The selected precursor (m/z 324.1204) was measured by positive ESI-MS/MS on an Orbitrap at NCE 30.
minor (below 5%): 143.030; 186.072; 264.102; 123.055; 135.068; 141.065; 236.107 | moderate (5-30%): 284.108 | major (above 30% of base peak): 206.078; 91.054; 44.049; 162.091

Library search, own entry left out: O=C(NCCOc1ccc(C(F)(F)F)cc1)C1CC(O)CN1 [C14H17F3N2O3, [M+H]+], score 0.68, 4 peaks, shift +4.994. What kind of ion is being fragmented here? [M+H]+. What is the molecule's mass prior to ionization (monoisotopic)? 323.1133. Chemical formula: C17H16F3NO2. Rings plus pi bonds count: 9. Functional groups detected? amide, benzene ring, trifluoromethyl. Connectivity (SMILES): O=C(Cc1ccccc1)NCCOc1cccc(C(F)(F)F)c1.
